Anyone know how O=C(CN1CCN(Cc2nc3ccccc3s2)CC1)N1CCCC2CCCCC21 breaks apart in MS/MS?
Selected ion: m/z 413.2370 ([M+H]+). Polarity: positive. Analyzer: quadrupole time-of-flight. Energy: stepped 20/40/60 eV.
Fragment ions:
large [30-100%] | 413.238; 246.106; 111.092; 98.084
medium [5-30%] | 97.076; 136.022; 148.022; 162.038; 189.049; 203.064; 70.065; 83.061; 248.104
small [0-5%] | 82.065; 278.224; 113.108; 174.038; 215.064; 139.087; 231.082
Ion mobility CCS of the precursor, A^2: 208.9
